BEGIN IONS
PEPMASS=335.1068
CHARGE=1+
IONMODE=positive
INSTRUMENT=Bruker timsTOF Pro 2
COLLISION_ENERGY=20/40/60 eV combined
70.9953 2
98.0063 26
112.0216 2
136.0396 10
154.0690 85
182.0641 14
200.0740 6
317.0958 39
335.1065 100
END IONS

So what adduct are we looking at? [M+H]+. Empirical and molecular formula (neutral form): C16H18N2O4S. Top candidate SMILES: c1cc(NC(=O)Cc2csc(C(C)(C)C)n2)cc(C(=O)O)c1O.
